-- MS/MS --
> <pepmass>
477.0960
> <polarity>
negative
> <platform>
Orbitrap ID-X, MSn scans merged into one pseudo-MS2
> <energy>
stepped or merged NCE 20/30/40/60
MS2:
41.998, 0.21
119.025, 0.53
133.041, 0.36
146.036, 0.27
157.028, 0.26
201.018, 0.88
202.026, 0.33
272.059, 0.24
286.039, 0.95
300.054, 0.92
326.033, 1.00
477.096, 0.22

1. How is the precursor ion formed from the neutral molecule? [M-H]-
2. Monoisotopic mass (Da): 478.1044
3. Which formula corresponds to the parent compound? C24H19ClN4O5
4. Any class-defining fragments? 41.998 = cyanate
5. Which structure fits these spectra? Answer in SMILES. O=C(Cn1c(=O)n(Cc2ccc(Cl)cc2)c(=O)c2ncccc21)Nc1ccc2c(c1)OCCO2
